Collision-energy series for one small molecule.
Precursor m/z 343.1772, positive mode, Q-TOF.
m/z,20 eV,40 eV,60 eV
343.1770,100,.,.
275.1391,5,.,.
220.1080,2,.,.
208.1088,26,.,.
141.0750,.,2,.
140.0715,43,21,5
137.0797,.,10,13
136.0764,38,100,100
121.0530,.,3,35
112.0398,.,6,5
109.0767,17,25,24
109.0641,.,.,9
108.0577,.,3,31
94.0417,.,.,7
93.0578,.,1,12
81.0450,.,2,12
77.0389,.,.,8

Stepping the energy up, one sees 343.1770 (C18H23N4O3+) lose its lead to 136.0764 (C8H10NO+).
1. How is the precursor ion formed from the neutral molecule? [M+H]+
2. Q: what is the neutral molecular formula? C18H22N4O3
3. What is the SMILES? C1(C(=O)NCCCn2cccn2)CC(=O)N(c2ccc(OC)cc2)C1
4. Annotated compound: 1-(4-methoxyphenyl)-5-oxo-N-[3-(1H-pyrazol-1-yl)propyl]pyrrolidine-3-carboxamide
